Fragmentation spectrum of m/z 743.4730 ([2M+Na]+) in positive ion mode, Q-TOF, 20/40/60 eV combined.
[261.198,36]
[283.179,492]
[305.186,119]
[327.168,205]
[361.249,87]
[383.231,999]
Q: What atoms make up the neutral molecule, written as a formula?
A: C21H32N2O3
Q: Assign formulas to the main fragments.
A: 383.231 C21H32N2NaO3+, 327.168 C17H24N2NaO3+, 283.179 C16H24N2NaO+
Q: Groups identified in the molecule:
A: amide; carbamate; benzene ring; pyrrolidine
Q: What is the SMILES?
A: Cc1cccc(CC(=O)N2CC(C)C(C)(CNC(=O)OC(C)(C)C)C2)c1
